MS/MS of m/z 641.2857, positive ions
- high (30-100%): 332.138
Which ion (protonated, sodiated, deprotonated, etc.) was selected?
[2M+Na]+
Formula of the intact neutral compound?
C18H19N3O2
Total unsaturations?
11
Instrument:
Bruker timsTOF Pro 2
Energy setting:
20/40/60 eV combined
Collision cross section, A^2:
254.1
